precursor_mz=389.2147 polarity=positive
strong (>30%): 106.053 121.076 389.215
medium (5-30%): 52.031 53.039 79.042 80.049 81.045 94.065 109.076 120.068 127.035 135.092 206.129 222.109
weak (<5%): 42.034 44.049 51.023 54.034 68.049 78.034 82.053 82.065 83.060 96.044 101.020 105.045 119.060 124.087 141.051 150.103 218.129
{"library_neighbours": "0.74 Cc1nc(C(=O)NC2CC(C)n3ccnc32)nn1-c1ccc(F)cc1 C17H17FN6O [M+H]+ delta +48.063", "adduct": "[M+H]+", "formula": "C21H26F2N4O", "smiles": "C1C(NC(=O)C2CC2)C(c2nccn2C)CN1CCCc1c(F)cccc1F", "instrument": "Orbitrap ID-X, MSn scans merged into one pseudo-MS2", "collision_energy": "NCE 20/40/45/60 merged"}
